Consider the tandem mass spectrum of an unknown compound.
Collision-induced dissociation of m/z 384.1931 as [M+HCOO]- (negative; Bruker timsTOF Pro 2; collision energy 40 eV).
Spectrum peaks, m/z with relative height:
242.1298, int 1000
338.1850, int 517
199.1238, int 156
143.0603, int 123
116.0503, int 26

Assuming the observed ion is [M+HCOO]-, M is 384.1931 - 44.9982 = 339.1949 Da.
Mass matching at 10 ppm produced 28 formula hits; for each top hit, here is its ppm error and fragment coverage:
C20H25N3O2 +0.6 ppm, 100%
C13H25N9S -1.4 ppm, 100%
C16H21N9 +8.6 ppm, 100%
The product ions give C20H25N3O2 and C16H21N9 the same support; formula: C20H25N3O2 (+0.6 ppm, RDBE 10).
Proposed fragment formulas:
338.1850 C20H24N3O2-, loss of formic acid from the adduct (CH2O2)
242.1298 C14H16N3O-, loss of C7H10O3
199.1238 C13H15N2-, loss of C8H11NO4
143.0603 C9H7N2-, loss of C12H19NO4
Matched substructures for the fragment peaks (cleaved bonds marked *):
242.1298 *NC(=O)c1cn(-c2ccccc2)nc1C(C)(C)C
199.1238 *c1cn(-c2ccccc2)nc1C(C)(C)C
143.0603 *c1cn(-c2ccccc2)nc1*
It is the C20H25N3O2 compound drawn as CC(C)(C)c1nn(-c2ccccc2)cc1C(=O)NC1C=CC(CO)C1.
